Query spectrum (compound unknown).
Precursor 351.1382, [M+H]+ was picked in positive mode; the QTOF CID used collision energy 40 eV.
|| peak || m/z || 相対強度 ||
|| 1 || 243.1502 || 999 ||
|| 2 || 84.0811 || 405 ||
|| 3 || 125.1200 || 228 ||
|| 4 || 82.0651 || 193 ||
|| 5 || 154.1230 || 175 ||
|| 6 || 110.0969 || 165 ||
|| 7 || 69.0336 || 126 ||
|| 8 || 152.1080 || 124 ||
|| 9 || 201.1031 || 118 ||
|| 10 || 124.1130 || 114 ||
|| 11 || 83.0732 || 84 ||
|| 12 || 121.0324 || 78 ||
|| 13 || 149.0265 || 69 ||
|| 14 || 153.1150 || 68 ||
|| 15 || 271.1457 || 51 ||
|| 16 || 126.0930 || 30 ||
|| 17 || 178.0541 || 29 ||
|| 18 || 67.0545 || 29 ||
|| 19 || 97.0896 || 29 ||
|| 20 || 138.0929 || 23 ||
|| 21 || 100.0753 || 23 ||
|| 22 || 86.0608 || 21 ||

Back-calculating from [M+H]+, 351.1382 - 1.0073 yields a neutral mass of 350.1309 Da.
Taking C17H22N2O4S from the 82 candidates at 10 ppm (+2.6 ppm error, RDBE 8).
Major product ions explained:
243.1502 C15H19N2O+, loss of C2H4O3S
154.1230 C9H16NO+, loss of C8H7NO3S
125.1200 C8H15N+, loss of C9H8NO4S
84.0811 C5H10N+, loss of C12H13NO4S; tetrahydropyridinium (piperidine type)
82.0651 C5H8N+, loss of C12H15NO4S
Candidate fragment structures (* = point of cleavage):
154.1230 *C1CCN(C(=O)C(*)(C)C)CC1
84.0811 *C1CCN(*)CC1
82.0651 *C1CCN(*)CC1
We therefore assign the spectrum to CC(C)(C(=O)N1CCC(Oc2ccc(C#N)cc2)CC1)S(C)(=O)=O, a compound of formula C17H22N2O4S.
